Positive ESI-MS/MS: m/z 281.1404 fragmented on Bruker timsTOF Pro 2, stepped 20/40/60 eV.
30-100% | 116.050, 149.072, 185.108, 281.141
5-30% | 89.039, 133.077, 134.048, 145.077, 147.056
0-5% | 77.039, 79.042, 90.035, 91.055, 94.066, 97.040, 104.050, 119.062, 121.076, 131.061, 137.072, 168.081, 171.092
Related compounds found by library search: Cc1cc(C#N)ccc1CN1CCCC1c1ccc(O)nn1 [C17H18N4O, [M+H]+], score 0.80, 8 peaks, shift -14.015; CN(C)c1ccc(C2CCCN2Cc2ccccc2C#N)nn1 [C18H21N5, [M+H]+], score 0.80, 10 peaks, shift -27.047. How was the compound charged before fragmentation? [M+H]+. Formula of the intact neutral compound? C16H16N4O. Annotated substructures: tertiary amine; nitrile; benzene ring; pyrrolidine. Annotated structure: C1CC(c2ccc(O)nn2)N(Cc2ccccc2C#N)C1. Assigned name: 2-{[2-(6-hydroxypyridazin-3-yl)pyrrolidin-1-yl]methyl}benzonitrile.
